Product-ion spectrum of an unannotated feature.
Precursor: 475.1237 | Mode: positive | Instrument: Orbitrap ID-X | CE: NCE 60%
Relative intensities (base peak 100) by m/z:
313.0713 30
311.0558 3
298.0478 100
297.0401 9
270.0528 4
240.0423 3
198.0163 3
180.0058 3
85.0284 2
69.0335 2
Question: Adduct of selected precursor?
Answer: [M+H]+
Question: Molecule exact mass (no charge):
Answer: 474.1162
Question: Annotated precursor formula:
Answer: C23H23O11+
Question: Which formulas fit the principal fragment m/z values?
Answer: 313.0713 C17H13O6+; 311.0558 C17H11O6+; 298.0478 C16H10O6+; 297.0401 C16H9O6+; 270.0528 C15H10O5+
Question: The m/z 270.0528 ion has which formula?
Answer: C15H10O5+
Question: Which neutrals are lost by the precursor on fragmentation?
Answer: C6H10O5 (an anhydrohexose) to 313.0713
Question: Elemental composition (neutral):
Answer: C23H22O11
Question: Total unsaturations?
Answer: 13
Question: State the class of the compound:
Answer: Phenylpropanoids and polyketides > Isoflavonoids > Isoflavonoid O-glycosides
Question: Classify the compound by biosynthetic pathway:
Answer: Shikimates and Phenylpropanoids; Isoflavonoids; Isoflavones
Question: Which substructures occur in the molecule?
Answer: alcohol, methoxy, glycoside, benzene ring
Question: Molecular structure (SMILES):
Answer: COc1c2c(cc3occ(-c4ccc(OC5OC(CO)C(O)C(O)C5O)cc4)c(=O)c13)OCO2
Question: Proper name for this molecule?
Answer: 5-Methoxy-4'-(beta-D-glucopyranosyloxy)-6,7-(methylenedioxy)isoflavone
